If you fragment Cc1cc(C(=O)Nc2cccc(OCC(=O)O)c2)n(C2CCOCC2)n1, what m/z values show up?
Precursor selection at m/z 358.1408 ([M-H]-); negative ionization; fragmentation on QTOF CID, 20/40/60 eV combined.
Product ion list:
81.046	6
134.025	21
216.078	6
300.136	100
301.125	10
314.152	5
358.142	22
Collision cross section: 188.4
